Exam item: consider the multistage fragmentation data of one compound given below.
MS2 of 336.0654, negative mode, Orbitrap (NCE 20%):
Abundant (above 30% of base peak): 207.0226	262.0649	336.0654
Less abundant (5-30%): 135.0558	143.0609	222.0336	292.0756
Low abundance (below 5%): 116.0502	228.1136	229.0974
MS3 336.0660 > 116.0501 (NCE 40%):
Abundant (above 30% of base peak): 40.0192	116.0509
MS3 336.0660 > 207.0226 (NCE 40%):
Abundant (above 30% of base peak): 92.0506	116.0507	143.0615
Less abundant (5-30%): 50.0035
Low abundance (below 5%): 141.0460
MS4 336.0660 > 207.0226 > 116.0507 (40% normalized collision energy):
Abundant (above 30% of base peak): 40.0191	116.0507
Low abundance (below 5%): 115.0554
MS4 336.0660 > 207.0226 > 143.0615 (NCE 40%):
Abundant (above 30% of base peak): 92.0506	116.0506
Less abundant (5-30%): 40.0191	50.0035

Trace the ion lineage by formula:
C14H14N3O5S- -(C5H7NO3)-> C9H7N2O2S- -(O2S)-> C9H7N2-
Question: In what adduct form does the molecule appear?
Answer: [M-H]-
Question: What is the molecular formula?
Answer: C14H15N3O5S
Question: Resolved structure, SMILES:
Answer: O=C(O)C1(NS(=O)(=O)c2cnn(-c3ccccc3)c2)CCOC1
